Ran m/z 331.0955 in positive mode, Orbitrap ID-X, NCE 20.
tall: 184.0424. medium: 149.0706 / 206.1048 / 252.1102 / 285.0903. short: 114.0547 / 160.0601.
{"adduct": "[M+H]+", "candidate_formulas": "C13H18N2O6S (-1.0 ppm), C11H12F2N6O4 (-1.8 ppm), C9H15ClN10S (-2.5 ppm), C12H16FN4O4P (-3.3 ppm); 40 CHNOPSFCl formulas within 5 ppm", "formula": "C13H18N2O6S", "neutral_losses": "CH2O2 (formic acid (or H2O + CO)) to 285.0903", "smiles": "C(NC(=O)C(C)(OC)C(=O)O)c1ccccc1NS(C)(=O)=O"}
